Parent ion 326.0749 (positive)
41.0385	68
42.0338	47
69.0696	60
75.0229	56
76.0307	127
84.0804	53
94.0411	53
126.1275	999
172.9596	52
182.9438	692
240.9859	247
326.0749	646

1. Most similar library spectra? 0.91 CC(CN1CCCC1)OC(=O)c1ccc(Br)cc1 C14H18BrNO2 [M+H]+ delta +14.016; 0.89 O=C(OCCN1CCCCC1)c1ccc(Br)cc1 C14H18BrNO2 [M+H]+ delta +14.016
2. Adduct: [M+H]+
3. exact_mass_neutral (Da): 325.0677
4. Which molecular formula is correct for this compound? C15H20BrNO2
5. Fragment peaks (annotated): 240.9859 C10H10BrO2+; 182.9438 C7H4BrO+; 126.1275 C8H16N+
6. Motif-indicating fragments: 84.0804 = tetrahydropyridinium (piperidine type)
7. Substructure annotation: ester; tertiary amine; benzene ring; piperidine; aryl bromide
8. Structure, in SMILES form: CC(CN1CCCCC1)OC(=O)c1ccccc1Br
9. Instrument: Orbitrap ID-X, MSn scans merged into one pseudo-MS2
10. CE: NCE 20/30/40/60 merged
